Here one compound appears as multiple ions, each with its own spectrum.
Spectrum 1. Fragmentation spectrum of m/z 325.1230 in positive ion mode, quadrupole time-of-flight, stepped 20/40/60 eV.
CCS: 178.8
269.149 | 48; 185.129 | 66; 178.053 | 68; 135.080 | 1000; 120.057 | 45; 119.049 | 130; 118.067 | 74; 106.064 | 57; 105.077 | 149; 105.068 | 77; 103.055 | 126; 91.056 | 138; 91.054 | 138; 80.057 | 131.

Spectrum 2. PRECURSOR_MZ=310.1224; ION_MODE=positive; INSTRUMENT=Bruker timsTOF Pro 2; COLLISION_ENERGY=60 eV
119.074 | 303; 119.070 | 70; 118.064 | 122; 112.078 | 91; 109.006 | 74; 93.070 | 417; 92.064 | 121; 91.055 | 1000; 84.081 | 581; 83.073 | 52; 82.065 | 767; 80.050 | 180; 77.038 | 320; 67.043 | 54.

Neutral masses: 341.1423 from 325.1230 as [M+H-NH3]+; 341.1413 from 310.1224 as [M+H-CH3OH]+.
1. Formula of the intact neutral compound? C15H23N3O4S
2. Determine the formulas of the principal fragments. from the [M+H-CH3OH]+ precursor, 93.070 C7H9+; 91.055 C7H7+; 84.081 C5H10N+; 82.065 C5H8N+; 77.038 C6H5+
3. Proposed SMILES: COCc1ccc(CNC(=O)C2CCN(S(N)(=O)=O)CC2)cc1
